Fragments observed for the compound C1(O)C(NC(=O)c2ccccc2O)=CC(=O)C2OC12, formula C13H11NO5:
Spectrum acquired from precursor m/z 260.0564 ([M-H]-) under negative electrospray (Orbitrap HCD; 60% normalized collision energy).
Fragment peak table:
BEGIN PEAKS
[41.9981,0.27] "CNO-"
[78.0345,0.18] "C5H4N-"
[93.0341,1.00] "C6H5O-"
[94.0294,0.27] "C5H4NO-"
[95.0135,0.19] "C5H3O2-"
[118.0295,0.30] "C7H4NO-"
[122.0244,0.31] "C6H4NO2-"
[140.0350,0.11] "C6H6NO3-"
END PEAKS
